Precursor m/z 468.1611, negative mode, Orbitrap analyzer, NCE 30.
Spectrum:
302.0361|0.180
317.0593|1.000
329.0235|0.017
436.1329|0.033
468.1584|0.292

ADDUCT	[M-H]-
CANDIDATE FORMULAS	C24H25ClFN5O2 (+0.6 ppm), C18H35ClF3NO3S2 (-3.2 ppm), C21H31ClF3NO3S (+3.9 ppm); 128 CHNOPSFCl formulas within 5 ppm
FORMULA	C24H25ClFN5O2
FRAGMENTS	436.1329 C23H20ClFN5O-; 317.0593 C18H10ClN4-
CLASS	Diazanaphthalenes / Benzodiazines
NAME	Dacomitinib
SMILES	COc1cc2ncnc(Nc3ccc(F)c(Cl)c3)c2cc1NC(=O)C=CCN1CCCCC1
